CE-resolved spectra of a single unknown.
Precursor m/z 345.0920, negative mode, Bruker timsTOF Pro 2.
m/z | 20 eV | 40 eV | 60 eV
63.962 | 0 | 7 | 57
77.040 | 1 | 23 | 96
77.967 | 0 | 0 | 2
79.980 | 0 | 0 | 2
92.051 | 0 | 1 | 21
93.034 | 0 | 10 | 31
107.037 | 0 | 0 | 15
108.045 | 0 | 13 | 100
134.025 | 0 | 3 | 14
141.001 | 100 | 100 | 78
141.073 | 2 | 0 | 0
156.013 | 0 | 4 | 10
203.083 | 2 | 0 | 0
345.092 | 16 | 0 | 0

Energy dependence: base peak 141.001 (C6H5O2S-) at low CE -> 108.045 (C6H6NO-) at high CE.
Name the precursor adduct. [M-H]-. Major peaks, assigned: 156.013 C6H6NO2S-, 141.001 C6H5O2S-, 134.025 C7H4NO2-, 108.045 C6H6NO-, 93.034 C6H5O-, 92.051 C6H6N-, 77.040 C6H5-, 63.962 O2S-. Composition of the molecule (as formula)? C17H18N2O4S. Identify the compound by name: (2S)-1-(benzenesulfonyl)-N-(2-hydroxyphenyl)pyrrolidine-2-carboxamide. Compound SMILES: N(C(=O)C1CCCN1S(=O)(=O)c1ccccc1)c1ccccc1O.
